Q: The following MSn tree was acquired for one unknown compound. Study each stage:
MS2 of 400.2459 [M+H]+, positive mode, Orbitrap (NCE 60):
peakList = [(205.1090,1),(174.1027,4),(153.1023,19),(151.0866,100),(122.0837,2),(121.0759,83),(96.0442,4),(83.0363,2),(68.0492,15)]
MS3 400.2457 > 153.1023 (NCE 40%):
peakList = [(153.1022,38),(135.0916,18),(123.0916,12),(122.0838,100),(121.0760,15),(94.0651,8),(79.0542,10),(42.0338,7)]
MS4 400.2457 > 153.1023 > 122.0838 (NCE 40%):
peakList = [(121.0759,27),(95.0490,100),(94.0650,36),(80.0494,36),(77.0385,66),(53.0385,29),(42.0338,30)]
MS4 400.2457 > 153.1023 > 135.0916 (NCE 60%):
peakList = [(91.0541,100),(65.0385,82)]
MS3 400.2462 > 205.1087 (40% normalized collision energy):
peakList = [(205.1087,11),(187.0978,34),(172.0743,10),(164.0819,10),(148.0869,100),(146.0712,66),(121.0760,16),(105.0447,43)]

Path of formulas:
C20H30N7O2+ -(C12H17N5O)-> C8H13N2O+ -(CH3O)-> C7H10N2+
C20H30N7O2+ -(C12H17N5O)-> C8H13N2O+ -(H2O)-> C8H11N2+
C20H30N7O2+ -(C10H17N3O)-> C10H13N4O+
Molecular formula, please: C20H29N7O2. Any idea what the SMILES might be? CNC(=O)c1nc(C)c(C)c(N2CCC(NCc3nn(C)c4c3COCC4)C2)n1.
